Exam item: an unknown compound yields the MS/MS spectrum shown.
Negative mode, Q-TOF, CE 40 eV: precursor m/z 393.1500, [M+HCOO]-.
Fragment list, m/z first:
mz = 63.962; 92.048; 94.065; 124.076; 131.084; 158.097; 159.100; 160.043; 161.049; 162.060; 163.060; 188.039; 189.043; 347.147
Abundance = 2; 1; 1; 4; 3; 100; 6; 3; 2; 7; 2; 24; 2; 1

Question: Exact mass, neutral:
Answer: 348.1508
Question: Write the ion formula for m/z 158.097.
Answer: C11H12N-
Question: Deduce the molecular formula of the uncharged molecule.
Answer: C18H24N2O3S
Question: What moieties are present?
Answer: urea; benzene ring
Question: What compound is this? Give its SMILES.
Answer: O=C(NCC1CCS(=O)(=O)CC1)N1CCC=C(c2ccccc2)C1
